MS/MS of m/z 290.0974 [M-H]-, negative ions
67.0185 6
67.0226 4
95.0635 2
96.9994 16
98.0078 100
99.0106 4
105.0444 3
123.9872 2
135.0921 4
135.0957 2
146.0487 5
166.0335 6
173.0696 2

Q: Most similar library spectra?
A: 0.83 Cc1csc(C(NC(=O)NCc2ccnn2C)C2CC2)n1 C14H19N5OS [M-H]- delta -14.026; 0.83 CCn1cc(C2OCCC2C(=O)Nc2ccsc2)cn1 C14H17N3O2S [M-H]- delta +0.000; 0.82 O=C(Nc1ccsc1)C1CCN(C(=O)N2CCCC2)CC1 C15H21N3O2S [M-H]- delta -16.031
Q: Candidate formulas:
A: C9H20F3N3S2 (-1.4 ppm), C8H16F3N3O5 (+1.6 ppm), C14H17N3O2S (+1.8 ppm), C19H14FNO (-4.3 ppm), C11H15F2N3O4 (+5.5 ppm); 35 CHNOPSFCl formulas within 10 ppm
Q: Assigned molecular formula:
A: C14H17N3O2S
Q: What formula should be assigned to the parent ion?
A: C14H16N3O2S-
Q: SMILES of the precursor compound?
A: Cc1c(C2OCCC2C(=O)Nc2ccsc2)cnn1C
Q: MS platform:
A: Bruker timsTOF Pro 2
Q: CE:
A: 40 eV
Q: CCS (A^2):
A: 169.8
